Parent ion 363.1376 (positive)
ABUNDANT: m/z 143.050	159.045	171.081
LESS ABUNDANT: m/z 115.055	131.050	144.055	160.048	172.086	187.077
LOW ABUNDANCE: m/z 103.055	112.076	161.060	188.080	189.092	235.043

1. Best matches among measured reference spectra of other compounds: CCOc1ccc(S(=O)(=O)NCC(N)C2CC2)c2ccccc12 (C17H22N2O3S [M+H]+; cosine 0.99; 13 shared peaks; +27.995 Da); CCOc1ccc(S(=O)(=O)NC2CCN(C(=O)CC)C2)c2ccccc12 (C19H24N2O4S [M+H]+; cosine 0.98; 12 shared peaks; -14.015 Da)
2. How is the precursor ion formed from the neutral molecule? [M+H]+
3. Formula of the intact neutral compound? C18H22N2O4S
4. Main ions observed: 171.081 C12H11O+, 143.050 C10H7O+, 115.055 C9H7+
5. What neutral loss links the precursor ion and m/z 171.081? C6H12N2O3S
6. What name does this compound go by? 4-ethoxy-N-(1-methyl-2-oxopiperidin-4-yl)naphthalene-1-sulfonamide
7. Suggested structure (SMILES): CCOc1ccc(S(=O)(=O)NC2CCN(C)C(=O)C2)c2ccccc12
8. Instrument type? Bruker timsTOF Pro 2
9. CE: 40 eV
10. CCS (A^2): 184.8
